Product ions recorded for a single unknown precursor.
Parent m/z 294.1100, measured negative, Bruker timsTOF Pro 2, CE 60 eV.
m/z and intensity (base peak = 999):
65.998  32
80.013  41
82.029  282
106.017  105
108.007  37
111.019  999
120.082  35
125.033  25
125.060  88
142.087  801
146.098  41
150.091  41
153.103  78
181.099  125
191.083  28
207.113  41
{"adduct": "[M-H]-", "formula": "C13H17N3O5", "smiles": "O=C(Cn1ccc(=O)[nH]c1=O)NC1(C(=O)O)CCCCC1"}
